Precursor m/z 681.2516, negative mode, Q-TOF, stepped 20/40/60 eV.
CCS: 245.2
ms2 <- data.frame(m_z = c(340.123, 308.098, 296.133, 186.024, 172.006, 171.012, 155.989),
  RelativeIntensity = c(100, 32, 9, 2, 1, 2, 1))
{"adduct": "[2M-H]-", "formula": "C16H23NO5S", "fragments": "340.123 C16H22NO5S-; 296.133 C15H22NO3S-", "smiles": "COc1cccc(S(=O)(=O)N2CCCCC2CCCC(=O)O)c1"}
